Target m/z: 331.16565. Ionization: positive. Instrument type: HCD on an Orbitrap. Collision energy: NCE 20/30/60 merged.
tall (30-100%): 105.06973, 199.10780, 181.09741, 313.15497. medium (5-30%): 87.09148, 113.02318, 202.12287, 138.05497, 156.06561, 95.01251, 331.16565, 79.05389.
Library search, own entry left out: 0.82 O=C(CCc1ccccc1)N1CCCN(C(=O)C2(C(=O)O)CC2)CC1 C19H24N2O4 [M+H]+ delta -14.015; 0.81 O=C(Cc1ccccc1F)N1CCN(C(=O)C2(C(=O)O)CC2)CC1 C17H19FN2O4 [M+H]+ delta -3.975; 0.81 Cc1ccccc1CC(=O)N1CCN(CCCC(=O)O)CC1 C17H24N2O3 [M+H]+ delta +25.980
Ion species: [M+H]+
Chemical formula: C18H22N2O4
Deduce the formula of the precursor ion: C18H23N2O4+
Annotate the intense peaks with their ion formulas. 313.15497 C18H21N2O3+, 199.10780 C9H15N2O3+, 181.09741 C9H13N2O2+, 105.06973 C8H9+, 87.09148 C4H11N2+
Substructures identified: carboxylic acid; amide; benzene ring; piperazine
Propose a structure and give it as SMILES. Cc1ccc(CC(=O)N2CCN(C(=O)C3CC3C(=O)O)CC2)cc1
